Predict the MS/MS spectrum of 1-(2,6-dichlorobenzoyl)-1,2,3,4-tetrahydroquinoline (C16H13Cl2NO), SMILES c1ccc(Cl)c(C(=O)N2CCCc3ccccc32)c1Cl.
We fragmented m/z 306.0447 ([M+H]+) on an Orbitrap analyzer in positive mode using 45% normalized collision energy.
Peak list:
132.0443 16 <C8H6NO+> | 132.0806 5 <C9H10N+> | 160.0755 8 <C10H10NO+> | 172.9554 100 <C7H3Cl2O+> | 306.0446 6 <C16H14Cl2NO+>.
